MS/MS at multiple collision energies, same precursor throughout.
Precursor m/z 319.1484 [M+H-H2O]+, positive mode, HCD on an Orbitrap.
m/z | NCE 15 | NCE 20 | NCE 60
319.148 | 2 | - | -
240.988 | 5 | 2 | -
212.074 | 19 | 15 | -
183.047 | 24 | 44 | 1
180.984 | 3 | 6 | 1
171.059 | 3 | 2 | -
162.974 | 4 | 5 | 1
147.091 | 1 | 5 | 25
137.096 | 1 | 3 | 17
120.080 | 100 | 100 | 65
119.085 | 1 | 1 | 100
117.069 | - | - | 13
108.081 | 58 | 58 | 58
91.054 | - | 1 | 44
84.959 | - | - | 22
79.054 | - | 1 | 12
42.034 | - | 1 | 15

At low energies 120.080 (C8H10N+) dominates the spectrum; 119.085 (C9H11+) does so at high energies.
Which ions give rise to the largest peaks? 212.074 C10H14NO2S+; 183.047 C9H11O2S+; 120.080 C8H10N+; 119.085 C9H11+; 117.069 C9H9+; 108.081 C7H10N+; 91.054 C7H7+; 79.054 C6H7+
Elemental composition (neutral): C17H24N2O3S
Candidate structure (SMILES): Cc1cc(C)c(S(=O)(=O)NCCC(O)c2cccn2C)cc1C
